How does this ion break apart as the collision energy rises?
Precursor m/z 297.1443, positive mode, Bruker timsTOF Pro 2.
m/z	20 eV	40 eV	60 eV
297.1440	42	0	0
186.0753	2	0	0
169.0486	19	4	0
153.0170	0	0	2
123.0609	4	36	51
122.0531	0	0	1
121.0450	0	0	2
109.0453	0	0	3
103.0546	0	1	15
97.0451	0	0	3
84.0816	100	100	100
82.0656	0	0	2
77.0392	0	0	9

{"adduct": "[M+H]+", "fragments": "169.0486 C9H10FS+, 123.0609 C8H8F+, 103.0546 C8H7+, 84.0816 C5H10N+", "formula": "C15H21FN2OS", "smiles": "CSCc1cc(F)ccc1CNC(=O)C1CCCCN1"}
